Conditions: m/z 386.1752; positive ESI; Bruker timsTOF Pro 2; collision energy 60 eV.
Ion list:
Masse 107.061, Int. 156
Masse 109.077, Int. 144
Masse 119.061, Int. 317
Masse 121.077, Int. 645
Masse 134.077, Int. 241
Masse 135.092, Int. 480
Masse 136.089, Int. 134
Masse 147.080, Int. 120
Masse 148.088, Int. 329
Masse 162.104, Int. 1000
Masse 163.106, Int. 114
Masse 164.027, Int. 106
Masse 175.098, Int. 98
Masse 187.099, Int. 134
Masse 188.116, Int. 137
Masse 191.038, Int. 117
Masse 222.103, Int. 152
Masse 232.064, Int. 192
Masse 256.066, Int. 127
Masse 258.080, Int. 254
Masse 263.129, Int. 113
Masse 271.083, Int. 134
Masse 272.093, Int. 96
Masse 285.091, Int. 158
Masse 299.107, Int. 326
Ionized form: [M+H]+. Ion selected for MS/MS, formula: C20H25ClN5O+. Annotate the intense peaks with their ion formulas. 299.107 C16H16ClN4+, 285.091 C15H14ClN4+, 258.080 C14H13ClN3+. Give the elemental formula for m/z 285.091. C15H14ClN4+. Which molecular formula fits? C20H24ClN5O. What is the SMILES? C(CO)N1CCN(c2cc(C)nc3c(C)c(-c4cccc(Cl)c4)nn23)CC1.
